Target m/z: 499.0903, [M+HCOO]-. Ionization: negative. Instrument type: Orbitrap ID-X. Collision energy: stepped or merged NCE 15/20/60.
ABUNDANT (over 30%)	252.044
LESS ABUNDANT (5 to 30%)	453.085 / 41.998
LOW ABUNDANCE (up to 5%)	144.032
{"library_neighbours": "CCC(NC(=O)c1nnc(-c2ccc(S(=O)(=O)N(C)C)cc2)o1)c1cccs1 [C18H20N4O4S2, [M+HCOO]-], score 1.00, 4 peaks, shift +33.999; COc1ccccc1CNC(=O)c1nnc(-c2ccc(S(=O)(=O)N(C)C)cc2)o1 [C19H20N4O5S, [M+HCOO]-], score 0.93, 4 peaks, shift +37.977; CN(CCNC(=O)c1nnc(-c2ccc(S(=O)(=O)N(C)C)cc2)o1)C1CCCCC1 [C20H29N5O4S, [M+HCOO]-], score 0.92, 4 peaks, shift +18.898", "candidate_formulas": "C19H17F3N4O4S (-0.4 ppm), C27H13F3N2O2 (-1.8 ppm), C18H21F3O8S (+2.6 ppm), C27H19ClN2OS (+3.2 ppm), C19H16Cl2N10 (-3.4 ppm); 192 CHNOPSFCl formulas within 5 ppm", "formula": "C19H17F3N4O4S", "fragments": "453.085 C19H16F3N4O4S-, 41.998 CNO-", "smiles": "CN(C)S(=O)(=O)c1ccc(-c2nnc(C(=O)NCc3ccc(C(F)(F)F)cc3)o2)cc1", "name": "5-[4-(DIMETHYLSULFAMOYL)PHENYL]-N-{[4-(TRIFLUOROMETHYL)PHENYL]METHYL}-1,3,4-OXADIAZOLE-2-CARBOXAMIDE"}
